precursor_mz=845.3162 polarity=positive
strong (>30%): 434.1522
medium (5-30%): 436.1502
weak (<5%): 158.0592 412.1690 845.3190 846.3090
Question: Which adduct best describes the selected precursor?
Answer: [2M+Na]+
Question: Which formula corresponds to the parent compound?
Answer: C22H25N3O3S
Question: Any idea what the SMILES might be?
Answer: Cc1ccc(S(=O)(=O)N2CCCN(C(=O)c3cn(C)c4ccccc34)CC2)cc1
Question: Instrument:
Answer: Bruker timsTOF Pro 2
Question: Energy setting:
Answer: stepped 20/40/60 eV
Question: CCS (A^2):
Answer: 286.9
